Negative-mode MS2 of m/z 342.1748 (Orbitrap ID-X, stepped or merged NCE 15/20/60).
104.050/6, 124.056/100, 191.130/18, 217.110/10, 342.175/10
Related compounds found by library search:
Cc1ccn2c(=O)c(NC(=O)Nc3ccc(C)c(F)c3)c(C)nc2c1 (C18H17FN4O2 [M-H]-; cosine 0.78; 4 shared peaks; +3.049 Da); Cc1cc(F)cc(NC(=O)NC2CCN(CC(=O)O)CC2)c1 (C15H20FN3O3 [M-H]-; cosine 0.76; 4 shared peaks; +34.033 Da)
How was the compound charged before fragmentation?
[M-H]-
Possible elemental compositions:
C20H26ClN3 (+1.6 ppm), C18H22FN5O (+3.6 ppm), C13H28F2N3O3P (-4.5 ppm); 18 CHNOPSFCl formulas within 5 ppm
Write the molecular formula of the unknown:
C18H22FN5O
Any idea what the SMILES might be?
Cc1ccc(NC(=O)Nc2c(C)nc(N3CCCC3)nc2C)cc1F
